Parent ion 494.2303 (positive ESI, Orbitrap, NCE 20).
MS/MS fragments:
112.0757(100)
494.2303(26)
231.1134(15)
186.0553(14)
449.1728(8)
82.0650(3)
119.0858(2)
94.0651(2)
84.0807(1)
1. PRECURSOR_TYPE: [M+H]+
2. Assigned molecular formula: C28H27N7O2
3. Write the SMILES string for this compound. c1cc(NC(=O)c2cccc(NC(=O)C=CCN(C)C)c2)ccc1Nc1nccc(-c2cccnc2)n1
4. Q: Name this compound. JNK-IN-7
